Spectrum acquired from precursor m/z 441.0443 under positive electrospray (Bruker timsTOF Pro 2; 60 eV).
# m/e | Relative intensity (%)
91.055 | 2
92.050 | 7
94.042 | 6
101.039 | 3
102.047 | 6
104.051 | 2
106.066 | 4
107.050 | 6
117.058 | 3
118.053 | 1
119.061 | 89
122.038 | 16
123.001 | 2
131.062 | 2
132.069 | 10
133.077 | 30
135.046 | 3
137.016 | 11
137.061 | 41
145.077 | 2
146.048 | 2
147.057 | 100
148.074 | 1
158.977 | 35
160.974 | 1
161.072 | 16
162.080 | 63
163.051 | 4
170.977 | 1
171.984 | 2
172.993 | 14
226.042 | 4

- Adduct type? [M+H]+
- Formula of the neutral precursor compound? C19H18Cl2N2O4S
- What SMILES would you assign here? COc1cc(Cc2noc(CCc3ccc(Cl)c(Cl)c3)n2)ccc1S(C)(=O)=O
